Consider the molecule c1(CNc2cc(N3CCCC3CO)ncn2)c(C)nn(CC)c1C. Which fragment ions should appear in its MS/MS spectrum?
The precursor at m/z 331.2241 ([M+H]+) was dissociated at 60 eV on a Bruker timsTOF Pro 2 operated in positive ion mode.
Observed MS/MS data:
68.0496,8 "C4H6N+"
97.0766,3 "C5H9N2+"
109.0765,100 "C6H9N2+"
119.0480,3
123.0671,3 "C5H7N4+"
125.1078,3 "C7H13N2+"
137.1078,37 "C8H13N2+"
148.0752,6
149.0828,3 "C7H9N4+"
150.1029,3 "C8H12N3+"
176.1062,3
177.1136,4 "C9H13N4+"
195.1251,3 "C9H15N4O+"
207.1236,4 "C10H15N4O+"
